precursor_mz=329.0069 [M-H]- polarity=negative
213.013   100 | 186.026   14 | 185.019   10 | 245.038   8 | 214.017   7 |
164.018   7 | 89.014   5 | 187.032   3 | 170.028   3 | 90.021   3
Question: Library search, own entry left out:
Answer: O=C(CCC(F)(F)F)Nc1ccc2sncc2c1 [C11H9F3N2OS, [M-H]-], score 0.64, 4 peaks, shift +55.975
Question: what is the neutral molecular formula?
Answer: C12H11FN2O4S2
Question: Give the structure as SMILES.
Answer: c1(C)csc(C(=O)OC)c1S(=O)(=O)Nc1ncccc1F
Question: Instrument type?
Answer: Bruker timsTOF Pro 2
Question: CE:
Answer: 40 eV
Question: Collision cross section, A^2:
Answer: 249.4
